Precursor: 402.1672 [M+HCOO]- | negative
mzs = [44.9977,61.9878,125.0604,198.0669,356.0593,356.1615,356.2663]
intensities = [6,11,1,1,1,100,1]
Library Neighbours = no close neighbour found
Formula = C19H23N3O4
Precursor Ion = C20H24N3O6-
Smiles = COc1ccccc1-c1nn(C)cc1C(=O)NC1CCC(C(=O)O)CC1
Name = 4-[3-(2-methoxyphenyl)-1-methyl-1H-pyrazole-4-amido]cyclohexane-1-carboxylic acid
Instrument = Orbitrap ID-X
Collision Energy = NCE 20%
